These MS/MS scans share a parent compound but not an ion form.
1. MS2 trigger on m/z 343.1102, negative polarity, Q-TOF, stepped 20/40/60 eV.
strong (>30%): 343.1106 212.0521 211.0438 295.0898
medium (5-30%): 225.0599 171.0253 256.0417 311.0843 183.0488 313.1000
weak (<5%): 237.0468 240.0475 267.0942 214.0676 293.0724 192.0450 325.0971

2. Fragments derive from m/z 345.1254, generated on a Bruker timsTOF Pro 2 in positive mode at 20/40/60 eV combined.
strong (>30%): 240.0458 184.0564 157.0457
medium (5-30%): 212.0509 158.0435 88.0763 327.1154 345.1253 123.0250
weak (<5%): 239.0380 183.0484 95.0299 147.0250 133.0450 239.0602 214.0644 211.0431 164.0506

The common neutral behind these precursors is 344.1175 from 343.1102 as [M-H]-, 344.1181 from 345.1254 as [M+H]+.
- Elemental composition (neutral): C18H17FN2O4
- Assign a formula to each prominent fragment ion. from the [M+H]+ precursor, 327.1154 C18H16FN2O3+, 240.0458 C14H7FNO2+, 212.0509 C13H7FNO+, 184.0564 C12H7FN+, 88.0763 C4H10NO+
- 2D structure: CC(CO)(CO)NC(=O)c1ccc2noc(-c3ccc(F)cc3)c2c1
- Compound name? N-(1,3-dihydroxy-2-methylpropan-2-yl)-3-(4-fluorophenyl)-2,1-benzoxazole-5-carboxamide
